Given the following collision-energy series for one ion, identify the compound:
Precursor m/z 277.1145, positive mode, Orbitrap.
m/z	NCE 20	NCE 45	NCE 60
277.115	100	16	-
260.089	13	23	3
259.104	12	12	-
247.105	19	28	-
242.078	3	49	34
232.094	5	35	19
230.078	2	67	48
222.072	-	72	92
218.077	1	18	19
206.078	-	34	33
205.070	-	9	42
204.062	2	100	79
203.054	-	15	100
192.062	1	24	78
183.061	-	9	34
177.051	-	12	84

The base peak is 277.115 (C15H15F2N2O+) when the collision energy is low and 203.054 (C12H7F2N+) when it is high.
{"adduct": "[M+H]+", "fragments": "260.089 C15H12F2NO+; 259.104 C15H13F2N2+; 247.105 C14H13F2N2+; 242.078 C15H10F2N+; 232.094 C14H12F2N+; 230.078 C14H10F2N+; 222.072 C12H10F2NO+; 218.077 C13H10F2N+", "formula": "C15H14F2N2O", "smiles": "NC1CCOC1c1cncc(-c2cc(F)cc(F)c2)c1"}
